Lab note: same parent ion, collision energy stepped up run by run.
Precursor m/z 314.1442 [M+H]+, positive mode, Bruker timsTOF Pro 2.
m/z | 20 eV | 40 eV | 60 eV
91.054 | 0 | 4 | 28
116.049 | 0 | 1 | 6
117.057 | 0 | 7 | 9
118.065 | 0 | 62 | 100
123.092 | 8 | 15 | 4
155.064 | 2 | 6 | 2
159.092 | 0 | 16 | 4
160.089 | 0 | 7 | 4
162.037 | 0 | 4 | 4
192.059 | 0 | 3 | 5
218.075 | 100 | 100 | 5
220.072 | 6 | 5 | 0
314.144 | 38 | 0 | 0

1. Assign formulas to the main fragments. 218.075 C11H12N3S+; 123.092 C7H11N2+; 91.054 C7H7+
2. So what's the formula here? C16H19N5S
3. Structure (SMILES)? Cc1ccc(-c2nnc(SCCn3nc(C)cc3C)[nH]2)cc1
